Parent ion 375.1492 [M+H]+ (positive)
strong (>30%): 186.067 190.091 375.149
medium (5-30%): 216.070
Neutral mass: 374.1413. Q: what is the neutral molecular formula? C18H22N4O3S. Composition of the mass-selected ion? C18H23N4O3S+. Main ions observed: 216.070 C9H14NO3S+, 190.091 C8H16NO2S+, 186.067 C10H8N3O+. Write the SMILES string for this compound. O=C(Nc1ccn(-c2ccccc2)n1)N1CCC2(CCC2)S(=O)(=O)CC1. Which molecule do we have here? 5,5-dioxo-N-(1-phenyl-1H-pyrazol-3-yl)-5lambda6-thia-8-azaspiro[3.6]decane-8-carboxamide. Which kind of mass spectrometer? Bruker timsTOF Pro 2. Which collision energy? 20 eV. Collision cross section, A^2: 190.2.
